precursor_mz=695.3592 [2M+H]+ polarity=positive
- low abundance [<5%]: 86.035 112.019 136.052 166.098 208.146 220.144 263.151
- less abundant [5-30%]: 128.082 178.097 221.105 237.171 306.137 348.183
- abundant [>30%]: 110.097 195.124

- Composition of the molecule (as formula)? C17H22FN5O2
- Elemental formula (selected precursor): C34H45F2N10O4+
- How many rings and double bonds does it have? 9
- Structure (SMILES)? CC(C)n1c(C2C(C3CC3)CCN2C(=O)c2cc(F)c[nH]2)n[nH]c1=O
- MS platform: Bruker timsTOF Pro 2
- Energy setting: 60 eV
- Collision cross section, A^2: 293.2
